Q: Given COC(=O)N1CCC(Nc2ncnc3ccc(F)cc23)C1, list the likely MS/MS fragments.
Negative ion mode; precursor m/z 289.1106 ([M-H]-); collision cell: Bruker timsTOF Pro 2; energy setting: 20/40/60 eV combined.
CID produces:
289.111,1.00 (C14H14FN4O2-)
257.084,0.29 (C13H10FN4O-)
229.089,0.04 (C12H10FN4-)
202.079,0.27 (C11H9FN3-)
188.063,0.04 (C10H7FN3-)
186.048,0.04 (C10H5FN3-)
175.067,0.06 (C10H8FN2-)
173.040,0.04
162.048,0.06 (C8H5FN3-)
161.052,0.07 (C9H6FN2-)
160.031,0.09 (C8H3FN3-)
135.036,0.05
